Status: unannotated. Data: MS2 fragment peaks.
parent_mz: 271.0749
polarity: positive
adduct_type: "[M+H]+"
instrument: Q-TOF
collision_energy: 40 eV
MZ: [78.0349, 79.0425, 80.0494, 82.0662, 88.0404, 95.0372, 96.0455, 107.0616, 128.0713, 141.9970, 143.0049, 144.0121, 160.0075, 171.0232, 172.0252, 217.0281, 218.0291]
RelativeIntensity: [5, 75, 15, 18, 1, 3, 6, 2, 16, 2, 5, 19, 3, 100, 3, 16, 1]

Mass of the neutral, [M+H]+ basis: 271.0749 - 1.0073 = 270.0676 Da
Taking C11H14N2O4S from the 40 candidates at 10 ppm (+0.7 ppm error, RDBE 6).
Main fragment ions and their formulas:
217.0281 C7H9N2O4S+, loss of C4H6
171.0232 C6H7N2O2S+, loss of C5H8O2
144.0121 C5H6NO2S+, loss of C6H9NO2
82.0662 C5H8N+, loss of C6H7NO4S
79.0425 C5H5N+, loss of C6H10NO4S
Hence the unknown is C1(N(CC(=O)O)S(=O)(=O)c2cccnc2)CCC1, corresponding to C11H14N2O4S.
